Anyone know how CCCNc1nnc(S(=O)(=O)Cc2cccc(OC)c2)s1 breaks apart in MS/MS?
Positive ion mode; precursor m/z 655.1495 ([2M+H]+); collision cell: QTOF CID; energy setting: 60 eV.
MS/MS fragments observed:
x = { 121.066, 264.117, 222.069, 156.057 };
height = { 999, 308, 136, 28 };
ann = ["C8H9O+", "", "", ""]
Collision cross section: 240.7
